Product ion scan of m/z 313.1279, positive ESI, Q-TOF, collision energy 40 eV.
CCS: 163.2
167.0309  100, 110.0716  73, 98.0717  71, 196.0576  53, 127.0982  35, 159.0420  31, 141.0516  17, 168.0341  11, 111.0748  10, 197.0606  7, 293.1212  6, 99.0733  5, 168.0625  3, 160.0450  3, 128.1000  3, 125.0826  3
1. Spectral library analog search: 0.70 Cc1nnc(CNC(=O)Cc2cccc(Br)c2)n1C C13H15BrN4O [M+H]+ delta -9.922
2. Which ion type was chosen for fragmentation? [M+H]+
3. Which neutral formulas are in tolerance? C9H21N4O6P (+2.4 ppm), C14H15F3N4O (+2.7 ppm), C8H17F5N4O3 (-4.7 ppm), C11H24N2O4S2 (+9.2 ppm); 42 CHNOPSFCl formulas within 10 ppm
4. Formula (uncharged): C14H15F3N4O
5. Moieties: amide, benzene ring, trifluoromethyl
6. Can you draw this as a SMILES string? c1(C(F)(F)F)cccc(CC(=O)NCc2nnc(C)n2C)c1
7. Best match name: N-[(4,5-dimethyl-4H-1,2,4-triazol-3-yl)methyl]-2-[3-(trifluoromethyl)phenyl]acetamide
